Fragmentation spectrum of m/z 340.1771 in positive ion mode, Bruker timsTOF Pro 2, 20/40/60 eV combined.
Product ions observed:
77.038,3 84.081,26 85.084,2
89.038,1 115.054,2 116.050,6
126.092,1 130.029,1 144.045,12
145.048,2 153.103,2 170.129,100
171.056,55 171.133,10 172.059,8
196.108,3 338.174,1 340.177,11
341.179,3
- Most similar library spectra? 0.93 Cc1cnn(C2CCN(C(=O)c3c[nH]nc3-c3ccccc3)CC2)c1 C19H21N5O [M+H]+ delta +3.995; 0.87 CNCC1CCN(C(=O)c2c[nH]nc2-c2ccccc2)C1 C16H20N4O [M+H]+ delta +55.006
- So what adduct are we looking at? [M+H]+
- Which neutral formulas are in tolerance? C18H21N5O2 (+0.9 ppm), C10H22F5N5O2 (+1.3 ppm), C14H26FNO7 (+1.5 ppm), C14H27ClFN3O3 (-7.9 ppm), C18H26FNO2S (+8.8 ppm); 33 CHNOPSFCl formulas within 10 ppm
- Identify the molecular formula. C18H21N5O2
- Identify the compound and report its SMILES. c1ccccc1-c1n[nH]cc1C(=O)N1CCCC(N2CCNC2=O)C1
